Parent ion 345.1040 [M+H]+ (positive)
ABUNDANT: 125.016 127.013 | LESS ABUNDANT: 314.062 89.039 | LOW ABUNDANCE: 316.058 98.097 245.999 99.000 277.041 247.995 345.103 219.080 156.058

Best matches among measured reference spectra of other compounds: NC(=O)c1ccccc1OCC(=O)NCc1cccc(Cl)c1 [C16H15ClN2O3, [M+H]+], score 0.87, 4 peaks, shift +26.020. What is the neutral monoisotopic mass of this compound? 344.0961. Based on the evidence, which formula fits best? C15H21ClN2O3S. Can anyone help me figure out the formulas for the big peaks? 314.062 C14H17ClNO3S+; 245.999 C9H9ClNO3S+; 125.016 C7H6Cl+; 98.097 C6H12N+; 89.039 C7H5+. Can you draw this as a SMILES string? CNS(=O)(=O)CC(=O)N(Cc1ccccc1Cl)C1CCCC1. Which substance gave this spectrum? N-[(2-chlorophenyl)methyl]-N-cyclopentyl-2-(methylsulfamoyl)acetamide. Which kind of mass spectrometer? Bruker timsTOF Pro 2. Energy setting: stepped 20/40/60 eV. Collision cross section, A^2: 174.7.
